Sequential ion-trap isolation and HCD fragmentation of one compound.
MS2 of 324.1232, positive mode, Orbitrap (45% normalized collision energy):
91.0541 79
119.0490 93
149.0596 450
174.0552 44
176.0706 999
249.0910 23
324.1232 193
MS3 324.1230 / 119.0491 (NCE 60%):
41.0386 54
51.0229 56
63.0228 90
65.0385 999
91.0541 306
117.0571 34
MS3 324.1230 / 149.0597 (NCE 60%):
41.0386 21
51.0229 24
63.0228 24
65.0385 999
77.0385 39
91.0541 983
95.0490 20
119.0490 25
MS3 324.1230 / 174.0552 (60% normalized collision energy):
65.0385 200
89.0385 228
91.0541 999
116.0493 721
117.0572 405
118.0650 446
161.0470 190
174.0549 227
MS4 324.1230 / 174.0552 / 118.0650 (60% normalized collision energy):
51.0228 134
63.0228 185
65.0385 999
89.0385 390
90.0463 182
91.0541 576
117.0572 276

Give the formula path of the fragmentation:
C19H18NO4+, minus C11H11NO3 gives C8H7O+
C19H18NO4+, minus C10H9NO2 gives C9H9O2+
C19H18NO4+, minus C9H10O2 gives C10H8NO2+, minus C2O2 gives C8H8N+
{"adduct": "[M+H]+", "formula": "C19H17NO4", "class": "Alkaloids and derivatives / Protoberberine alkaloids and derivatives", "name": "(S)-Stylopine", "smiles": "c1cc2c(c3c1CC1c4cc5c(cc4CCN1C3)OCO5)OCO2"}
